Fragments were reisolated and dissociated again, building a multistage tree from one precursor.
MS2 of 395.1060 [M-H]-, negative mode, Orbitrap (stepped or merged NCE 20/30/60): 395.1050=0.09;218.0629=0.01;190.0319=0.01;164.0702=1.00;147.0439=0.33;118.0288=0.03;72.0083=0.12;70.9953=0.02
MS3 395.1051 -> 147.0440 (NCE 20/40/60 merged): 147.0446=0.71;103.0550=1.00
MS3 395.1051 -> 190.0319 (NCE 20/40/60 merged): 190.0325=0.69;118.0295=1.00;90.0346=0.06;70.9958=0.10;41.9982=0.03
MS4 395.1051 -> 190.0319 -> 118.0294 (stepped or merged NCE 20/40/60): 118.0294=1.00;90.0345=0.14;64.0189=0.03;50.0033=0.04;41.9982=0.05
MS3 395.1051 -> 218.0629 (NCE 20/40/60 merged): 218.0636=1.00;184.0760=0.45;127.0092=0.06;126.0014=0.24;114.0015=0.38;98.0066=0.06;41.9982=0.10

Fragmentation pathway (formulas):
C21H19N2O4S- -(C12H12N2O2S)-> C9H7O2-
C21H19N2O4S- -(C11H11NO3)-> C10H8NOS-
Formula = C21H20N2O4S
Smiles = COc1ccccc1-c1nc(CC(=O)NC(Cc2ccccc2)C(=O)O)cs1
